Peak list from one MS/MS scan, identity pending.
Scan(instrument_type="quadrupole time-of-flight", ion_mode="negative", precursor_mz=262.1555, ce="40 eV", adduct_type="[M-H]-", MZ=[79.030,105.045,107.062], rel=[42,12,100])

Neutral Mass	263.1634
Precursor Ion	C14H20N3O2-
Fragments	107.062 C6H7N2-; 105.045 C6H5N2-; 79.030 C4H3N2-
Formula	C14H21N3O2
Rdbe	6
Groups	amide; alcohol; pyrimidine
Smiles	CCc1ncncc1C(=O)NC1CCC(CO)CC1
